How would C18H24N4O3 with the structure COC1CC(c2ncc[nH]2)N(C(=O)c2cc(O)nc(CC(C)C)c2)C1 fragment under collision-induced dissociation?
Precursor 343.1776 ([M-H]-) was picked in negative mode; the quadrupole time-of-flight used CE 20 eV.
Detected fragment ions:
311.1514 : 100 [C17H19N4O2-]
343.1781 : 23 [C18H23N4O3-]
193.0988 : 9 [C10H13N2O2-]
205.0984 : 8 [C11H13N2O2-]
204.0905 : 4 [C11H12N2O2-]
231.1141 : 3 [C13H15N2O2-]
230.1058 : 2 [C13H14N2O2-]
Collision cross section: 186.0
